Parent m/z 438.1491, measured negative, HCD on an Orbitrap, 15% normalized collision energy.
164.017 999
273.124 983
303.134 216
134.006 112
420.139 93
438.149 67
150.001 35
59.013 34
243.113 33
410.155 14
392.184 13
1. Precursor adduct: [M-H]-
2. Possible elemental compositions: C23H25N3O4S (-0.5 ppm), C24H21N7S (-3.5 ppm), C12H28ClF2N7O4S (-3.7 ppm), C13H32ClFN5O4PS (-4.9 ppm); 102 CHNOPSFCl formulas within 5 ppm
3. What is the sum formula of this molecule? C23H25N3O4S
4. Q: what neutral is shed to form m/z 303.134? C7H5NS
5. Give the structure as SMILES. C(=O)(NC(Cc1ccccc1)C(=O)N1CCCC1)C(O)C(O)c1nc2ccccc2s1
